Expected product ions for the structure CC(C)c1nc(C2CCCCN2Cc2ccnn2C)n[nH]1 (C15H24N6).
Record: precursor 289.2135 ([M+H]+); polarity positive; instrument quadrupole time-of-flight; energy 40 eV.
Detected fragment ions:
strong (>30%): 95.061
medium (5-30%): 193.146 178.135 112.088
weak (<5%): 165.114
Ion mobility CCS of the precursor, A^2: 170.5
